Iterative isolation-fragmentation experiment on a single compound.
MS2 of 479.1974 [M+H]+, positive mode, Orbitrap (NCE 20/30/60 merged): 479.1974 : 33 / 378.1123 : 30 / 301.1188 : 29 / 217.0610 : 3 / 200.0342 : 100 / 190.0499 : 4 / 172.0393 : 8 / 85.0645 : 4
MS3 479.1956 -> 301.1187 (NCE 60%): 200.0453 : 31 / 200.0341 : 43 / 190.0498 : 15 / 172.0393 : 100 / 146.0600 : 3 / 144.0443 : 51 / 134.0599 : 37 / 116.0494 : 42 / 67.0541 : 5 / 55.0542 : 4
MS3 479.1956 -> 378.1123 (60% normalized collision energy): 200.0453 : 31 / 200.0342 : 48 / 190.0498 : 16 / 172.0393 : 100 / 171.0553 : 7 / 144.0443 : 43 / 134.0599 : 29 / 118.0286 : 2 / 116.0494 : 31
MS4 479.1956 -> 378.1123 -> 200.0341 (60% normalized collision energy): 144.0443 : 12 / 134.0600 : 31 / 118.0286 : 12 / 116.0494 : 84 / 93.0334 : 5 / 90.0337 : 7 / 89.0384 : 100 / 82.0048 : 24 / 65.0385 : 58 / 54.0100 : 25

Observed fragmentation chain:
C30H27N2O4+ -(C14H10)-> C16H17N2O4+
C30H27N2O4+ -(C5H11NO)-> C25H16NO3+ -(C14H10)-> C11H6NO3+
Q: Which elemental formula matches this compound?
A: C30H26N2O4
Q: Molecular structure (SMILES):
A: O=C(NCC1CCCO1)c1cccc(N2C(=O)C3C4c5ccccc5C(c5ccccc54)C3C2=O)c1
